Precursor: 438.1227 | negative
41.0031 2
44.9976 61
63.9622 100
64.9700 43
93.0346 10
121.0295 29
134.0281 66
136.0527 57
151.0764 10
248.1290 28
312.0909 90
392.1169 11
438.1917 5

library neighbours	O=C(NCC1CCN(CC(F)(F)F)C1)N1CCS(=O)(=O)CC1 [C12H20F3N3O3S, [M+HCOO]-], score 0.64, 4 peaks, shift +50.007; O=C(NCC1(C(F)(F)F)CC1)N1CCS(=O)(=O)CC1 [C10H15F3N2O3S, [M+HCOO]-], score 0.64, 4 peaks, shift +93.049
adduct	[M+HCOO]-
neutral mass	393.1246
formula	C19H23NO6S
fragments	312.0909 C14H18NO5S-; 134.0281 C4H8NO2S-; 63.9622 O2S-
smiles	c1ccc(CS(=O)(=O)C2CCN(C(=O)Cc3ccc(OC)c(OC)c3)C2)o1
instrument	Orbitrap ID-X, MSn scans merged into one pseudo-MS2
collision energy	merged NCE 20/30/40/60
